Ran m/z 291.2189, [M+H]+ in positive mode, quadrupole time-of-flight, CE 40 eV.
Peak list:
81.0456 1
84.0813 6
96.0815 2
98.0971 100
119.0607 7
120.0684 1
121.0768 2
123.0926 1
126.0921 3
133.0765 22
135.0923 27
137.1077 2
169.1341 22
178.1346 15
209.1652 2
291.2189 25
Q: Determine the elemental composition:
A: C16H26N4O
Q: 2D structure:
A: CN(CC(=O)N1CCCCC1)CC1CCc2nccn2C1
Q: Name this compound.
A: 2-[({5H,6H,7H,8H-imidazo[1,2-a]pyridin-6-yl}methyl)(methyl)amino]-1-(piperidin-1-yl)ethan-1-one
